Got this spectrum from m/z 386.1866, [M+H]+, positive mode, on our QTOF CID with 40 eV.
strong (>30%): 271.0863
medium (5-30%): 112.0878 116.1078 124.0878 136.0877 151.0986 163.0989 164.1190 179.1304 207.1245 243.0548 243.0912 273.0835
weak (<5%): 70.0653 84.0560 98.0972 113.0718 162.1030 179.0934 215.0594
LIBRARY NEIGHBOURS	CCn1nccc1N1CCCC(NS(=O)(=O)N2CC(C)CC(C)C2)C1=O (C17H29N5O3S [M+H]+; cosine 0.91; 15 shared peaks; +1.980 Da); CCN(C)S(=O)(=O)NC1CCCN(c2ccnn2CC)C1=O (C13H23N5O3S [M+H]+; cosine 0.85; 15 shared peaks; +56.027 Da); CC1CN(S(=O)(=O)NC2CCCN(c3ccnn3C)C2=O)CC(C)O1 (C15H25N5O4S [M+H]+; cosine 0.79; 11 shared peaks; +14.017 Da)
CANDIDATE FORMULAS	C16H27N5O4S (+2.5 ppm), C11H25ClF5N7 (+3.4 ppm), C14H24FN9OS (-4.0 ppm), C13H31N5O4S2 (-6.3 ppm), C18H31ClF3NS (-6.4 ppm); 76 CHNOPSFCl formulas within 10 ppm
FORMULA	C16H27N5O4S
PRECURSOR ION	C16H28N5O4S+
GROUPS	lactam; sulfonamide; morpholine; pyrazole
NAME	N-[1-(1-ethyl-1H-pyrazol-5-yl)-2-oxopiperidin-3-yl]-2,6-dimethylmorpholine-4-sulfonamide
SMILES	O1C(C)CN(S(=O)(=O)NC2CCCN(c3ccnn3CC)C2=O)CC1C
